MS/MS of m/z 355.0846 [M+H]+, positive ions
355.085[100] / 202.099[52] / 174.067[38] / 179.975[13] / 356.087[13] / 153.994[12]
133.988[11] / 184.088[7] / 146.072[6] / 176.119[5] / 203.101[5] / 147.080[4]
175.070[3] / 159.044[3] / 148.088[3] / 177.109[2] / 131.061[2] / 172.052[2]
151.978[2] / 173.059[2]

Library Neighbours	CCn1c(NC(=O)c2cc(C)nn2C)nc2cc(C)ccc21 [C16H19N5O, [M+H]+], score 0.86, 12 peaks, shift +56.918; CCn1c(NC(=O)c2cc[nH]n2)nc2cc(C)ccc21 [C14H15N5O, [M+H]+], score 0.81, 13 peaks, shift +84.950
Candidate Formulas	C15H13F3N4OS (+3.1 ppm), C20H18O2S2 (+7.1 ppm), C8H18F3N4O4PS (+9.8 ppm); 129 CHNOPSFCl formulas within 10 ppm
Formula	C15H13F3N4OS
Precursor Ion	C15H14F3N4OS+
Smiles	CCn1c(NC(=O)c2csc(C(F)(F)F)n2)nc2cc(C)ccc21
Name	N-(1-ethyl-5-methyl-1H-1,3-benzodiazol-2-yl)-2-(trifluoromethyl)-1,3-thiazole-4-carboxamide
Instrument	Bruker timsTOF Pro 2
Collision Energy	20/40/60 eV combined
Ccs	175.7
